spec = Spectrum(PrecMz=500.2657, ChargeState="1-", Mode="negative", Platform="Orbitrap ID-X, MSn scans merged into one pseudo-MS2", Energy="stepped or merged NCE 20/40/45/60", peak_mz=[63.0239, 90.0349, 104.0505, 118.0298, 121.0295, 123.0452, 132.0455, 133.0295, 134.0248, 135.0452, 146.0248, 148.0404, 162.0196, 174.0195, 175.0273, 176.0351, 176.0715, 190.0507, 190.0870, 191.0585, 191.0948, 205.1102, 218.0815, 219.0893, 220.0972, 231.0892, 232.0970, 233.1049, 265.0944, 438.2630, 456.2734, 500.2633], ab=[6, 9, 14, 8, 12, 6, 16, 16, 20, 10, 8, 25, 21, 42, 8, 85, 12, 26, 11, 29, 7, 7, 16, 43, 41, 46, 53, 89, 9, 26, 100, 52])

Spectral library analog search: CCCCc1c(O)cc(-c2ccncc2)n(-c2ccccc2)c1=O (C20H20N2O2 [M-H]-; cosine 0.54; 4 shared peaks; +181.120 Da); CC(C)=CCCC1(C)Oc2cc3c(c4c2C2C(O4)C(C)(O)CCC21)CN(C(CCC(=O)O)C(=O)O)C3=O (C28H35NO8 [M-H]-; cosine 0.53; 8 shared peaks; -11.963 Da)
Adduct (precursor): [M-H]-
Molecular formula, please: C28H39NO7
Assigned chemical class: Carboxylic acids and derivatives / Amino acids, peptides, and analogues
From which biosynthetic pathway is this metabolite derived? Terpenoids / Pseudoalkaloids / Isoindole alkaloids
2D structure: CC(C)C(C(=O)O)N1Cc2c(cc(O)c3c2OC2(C3)C(C)CCC3C(C)(C)C(O)C(O)CC32C)C1=O
Natural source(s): Stachybotrys chartarum
